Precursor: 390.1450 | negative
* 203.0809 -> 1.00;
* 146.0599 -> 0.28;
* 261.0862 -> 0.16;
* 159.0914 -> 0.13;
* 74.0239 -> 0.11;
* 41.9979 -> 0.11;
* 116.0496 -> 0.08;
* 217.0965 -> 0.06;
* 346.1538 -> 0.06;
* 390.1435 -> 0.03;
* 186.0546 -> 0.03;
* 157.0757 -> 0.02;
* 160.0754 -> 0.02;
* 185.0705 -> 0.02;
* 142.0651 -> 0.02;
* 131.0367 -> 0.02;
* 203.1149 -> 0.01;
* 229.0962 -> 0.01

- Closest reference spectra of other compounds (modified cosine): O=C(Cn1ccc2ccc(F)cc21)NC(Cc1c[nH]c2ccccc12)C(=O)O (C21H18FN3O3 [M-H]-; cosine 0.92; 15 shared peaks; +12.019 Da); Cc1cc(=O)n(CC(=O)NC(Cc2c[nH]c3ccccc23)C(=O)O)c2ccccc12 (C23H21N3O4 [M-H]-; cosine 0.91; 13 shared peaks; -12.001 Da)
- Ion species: [M-H]-
- Provide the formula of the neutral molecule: C22H21N3O4
- Assign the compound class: Organic acids and derivatives / Carboxylic acids and derivatives
- Suggested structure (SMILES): COc1ccc2c(ccn2CC(=O)NC(Cc2c[nH]c3ccccc23)C(=O)O)c1
- Instrument: Orbitrap ID-X
- Collision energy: NCE 30%
